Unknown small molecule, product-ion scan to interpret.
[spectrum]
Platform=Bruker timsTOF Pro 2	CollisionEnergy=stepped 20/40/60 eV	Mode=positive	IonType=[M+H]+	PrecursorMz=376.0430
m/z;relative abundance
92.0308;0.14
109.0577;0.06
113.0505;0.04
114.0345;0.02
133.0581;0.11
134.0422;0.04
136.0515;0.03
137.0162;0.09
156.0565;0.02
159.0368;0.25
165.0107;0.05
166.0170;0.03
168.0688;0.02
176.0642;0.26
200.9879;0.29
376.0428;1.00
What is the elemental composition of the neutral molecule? C15H13Cl2F2N3O2. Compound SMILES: Cn1ncc(C(=O)NC2CCOc3c2ccc(Cl)c3Cl)c1C(F)F.
